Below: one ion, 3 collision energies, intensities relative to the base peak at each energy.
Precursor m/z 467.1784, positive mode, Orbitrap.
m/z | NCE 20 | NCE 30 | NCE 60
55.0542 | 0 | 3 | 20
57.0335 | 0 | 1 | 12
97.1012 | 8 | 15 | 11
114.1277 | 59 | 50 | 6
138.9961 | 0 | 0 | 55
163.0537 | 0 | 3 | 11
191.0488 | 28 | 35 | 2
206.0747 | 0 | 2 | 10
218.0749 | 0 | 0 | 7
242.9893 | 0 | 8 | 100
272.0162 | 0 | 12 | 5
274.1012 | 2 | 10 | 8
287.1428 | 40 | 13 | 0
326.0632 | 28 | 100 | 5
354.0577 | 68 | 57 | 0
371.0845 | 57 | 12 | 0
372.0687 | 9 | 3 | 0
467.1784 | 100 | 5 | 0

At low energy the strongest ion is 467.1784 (C21H31N4O4S2+), but at high energy 242.9893 (C8H7N2O3S2+) outgrows it.
adduct: [M+H]+
formula: C21H30N4O4S2
class: Piperidines / Piperidinecarboxylic acids and derivatives
smiles: CCc1nc(-c2csc(S(=O)(=O)N3CCCC(C(=O)NC4CCC(C)CC4)C3)c2)no1
name: 1-{[4-(5-ETHYL-1,2,4-OXADIAZOL-3-YL)THIOPHEN-2-YL]SULFONYL}-N-(4-METHYLCYCLOHEXYL)PIPERIDINE-3-CARBOXAMIDE
